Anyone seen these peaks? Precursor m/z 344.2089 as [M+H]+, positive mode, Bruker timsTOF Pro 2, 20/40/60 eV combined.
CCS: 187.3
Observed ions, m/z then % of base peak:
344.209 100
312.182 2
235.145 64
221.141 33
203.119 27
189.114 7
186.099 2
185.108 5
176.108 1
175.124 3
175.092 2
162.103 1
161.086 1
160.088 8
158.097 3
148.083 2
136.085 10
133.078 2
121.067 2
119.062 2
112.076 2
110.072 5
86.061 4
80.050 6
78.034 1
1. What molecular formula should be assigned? C18H25N5O2
2. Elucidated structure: COC1CC(c2nc(C3CC3)n[nH]2)N(Cc2noc3c2CCCC3)C1
